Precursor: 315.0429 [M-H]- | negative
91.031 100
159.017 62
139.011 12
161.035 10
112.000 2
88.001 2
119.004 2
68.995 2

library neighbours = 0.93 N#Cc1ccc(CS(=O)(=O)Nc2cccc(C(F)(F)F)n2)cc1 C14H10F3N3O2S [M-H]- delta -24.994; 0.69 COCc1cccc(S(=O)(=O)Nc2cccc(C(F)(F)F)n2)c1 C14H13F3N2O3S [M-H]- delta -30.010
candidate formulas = C7H11ClF2N6O4 (+1.1 ppm), C9H17ClN2O6S (+1.9 ppm), C13H11F3N2O2S (+2.7 ppm), C15H12ClF3O2 (+7.5 ppm); 82 CHNOPSFCl formulas within 10 ppm
formula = C13H11F3N2O2S
fragments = 159.017 C6H2F3N2-; 139.011 C6HF2N2-; 91.031 C5H3N2-
rdbe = 8
smiles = O=S(=O)(Cc1ccccc1)Nc1cccc(C(F)(F)F)n1
instrument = Bruker timsTOF Pro 2
collision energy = 60 eV
ccs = 162.0
